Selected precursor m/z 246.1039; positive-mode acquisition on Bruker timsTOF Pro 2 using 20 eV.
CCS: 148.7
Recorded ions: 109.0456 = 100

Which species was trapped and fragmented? [M+H]+. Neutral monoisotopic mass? 245.0964. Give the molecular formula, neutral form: C13H12FN3O. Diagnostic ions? 109.0456 = fluorobenzyl. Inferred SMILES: c1(C(=O)N(C)Cc2ccccc2F)cnccn1.
